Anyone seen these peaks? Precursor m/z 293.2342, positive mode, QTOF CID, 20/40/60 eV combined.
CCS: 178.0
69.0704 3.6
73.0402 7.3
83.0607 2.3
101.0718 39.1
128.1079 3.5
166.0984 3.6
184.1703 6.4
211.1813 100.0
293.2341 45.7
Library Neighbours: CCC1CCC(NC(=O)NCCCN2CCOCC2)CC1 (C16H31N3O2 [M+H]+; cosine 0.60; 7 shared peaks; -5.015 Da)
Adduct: [M+H]+
Formula: C16H28N4O
Smiles: Cc1nccn1CCCNC(=O)NC(C)C1CCCCC1
